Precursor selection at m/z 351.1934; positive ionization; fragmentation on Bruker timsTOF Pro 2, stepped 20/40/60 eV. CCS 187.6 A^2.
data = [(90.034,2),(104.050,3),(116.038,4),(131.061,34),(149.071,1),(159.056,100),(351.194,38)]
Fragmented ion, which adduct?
[M+H]+
Empirical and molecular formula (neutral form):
C19H22N6O
What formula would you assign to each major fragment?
159.056 C9H7N2O+, 131.061 C8H7N2+, 116.038 C7H4N2+
What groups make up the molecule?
amide, benzene ring, piperidine, imidazole
SMILES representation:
c12ccc(C(=O)N3CCCC(c4n[nH]c(C5CC5)n4)C3)cc1ncn2C
